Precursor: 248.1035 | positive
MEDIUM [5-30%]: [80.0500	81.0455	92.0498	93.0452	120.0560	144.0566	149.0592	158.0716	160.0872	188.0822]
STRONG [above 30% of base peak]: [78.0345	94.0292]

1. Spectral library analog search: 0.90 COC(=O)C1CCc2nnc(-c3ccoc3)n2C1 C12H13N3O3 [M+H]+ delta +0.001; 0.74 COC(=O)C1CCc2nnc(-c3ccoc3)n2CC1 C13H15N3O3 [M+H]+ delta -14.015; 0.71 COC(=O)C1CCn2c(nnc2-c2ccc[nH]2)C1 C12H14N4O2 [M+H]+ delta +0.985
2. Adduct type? [M+H]+
3. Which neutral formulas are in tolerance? C12H13N3O3 (+2.2 ppm), C10H18NO4P (-4.5 ppm), C7H14ClN7O (+5.6 ppm), C6H15F2N3O5 (-7.1 ppm), C12H16ClF2N (+9.3 ppm); 14 CHNOPSFCl formulas within 10 ppm
4. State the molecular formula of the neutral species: C12H13N3O3
5. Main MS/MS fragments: 188.0822 C10H10N3O+; 160.0872 C9H10N3+; 158.0716 C9H8N3+
6. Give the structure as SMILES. o1ccc(-c2nnc3n2CCC(C(=O)OC)C3)c1
7. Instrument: Bruker timsTOF Pro 2
8. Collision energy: 60 eV
9. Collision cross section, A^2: 152.2
